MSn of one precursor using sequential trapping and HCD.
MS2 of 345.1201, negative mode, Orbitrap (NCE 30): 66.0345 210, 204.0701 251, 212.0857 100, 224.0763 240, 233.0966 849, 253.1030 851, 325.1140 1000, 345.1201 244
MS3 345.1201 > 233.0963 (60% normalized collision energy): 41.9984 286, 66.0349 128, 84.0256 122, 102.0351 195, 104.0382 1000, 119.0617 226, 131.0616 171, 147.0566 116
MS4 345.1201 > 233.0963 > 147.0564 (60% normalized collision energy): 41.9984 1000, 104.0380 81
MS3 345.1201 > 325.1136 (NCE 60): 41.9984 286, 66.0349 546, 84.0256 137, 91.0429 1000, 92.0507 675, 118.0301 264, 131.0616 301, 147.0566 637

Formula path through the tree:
C14H19F2N4O2S- -(FH)-> C14H18FN4O2S-
{"adduct": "[M-H]-", "formula": "C14H20F2N4O2S", "smiles": "CN=S(=O)(c1ccc(NC(=O)N2CCC(F)(F)C2)cc1)N(C)C"}
